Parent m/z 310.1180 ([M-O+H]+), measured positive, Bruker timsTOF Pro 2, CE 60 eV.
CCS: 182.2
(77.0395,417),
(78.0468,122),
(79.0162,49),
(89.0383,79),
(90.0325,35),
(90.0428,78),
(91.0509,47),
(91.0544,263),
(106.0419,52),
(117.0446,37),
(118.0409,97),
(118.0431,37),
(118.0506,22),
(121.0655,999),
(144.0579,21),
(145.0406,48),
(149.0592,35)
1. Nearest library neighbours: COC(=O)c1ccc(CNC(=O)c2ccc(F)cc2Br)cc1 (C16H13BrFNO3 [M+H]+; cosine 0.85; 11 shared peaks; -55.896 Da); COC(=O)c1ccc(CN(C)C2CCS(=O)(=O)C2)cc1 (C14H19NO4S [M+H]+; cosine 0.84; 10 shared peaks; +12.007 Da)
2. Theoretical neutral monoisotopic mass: 325.1063
3. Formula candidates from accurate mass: C15H17F2N3OS (-1.2 ppm), C17H15N3O4 (-1.9 ppm), C12H18F3N3O2S (-4.8 ppm); 57 CHNOPSFCl formulas within 10 ppm
4. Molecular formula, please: C17H15N3O4
5. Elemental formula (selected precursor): C17H16N3O3+
6. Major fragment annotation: 145.0406 C8H5N2O+; 121.0655 C8H9O+; 117.0446 C7H5N2+; 91.0544 C7H7+; 89.0383 C7H5+; 79.0162 C5H3O+; 78.0468 C6H6+; 77.0395 C6H5+
7. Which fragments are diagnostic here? 77.0395 = phenyl
8. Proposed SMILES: COc1ccccc1OCC(=O)Nc1nonc1-c1ccccc1
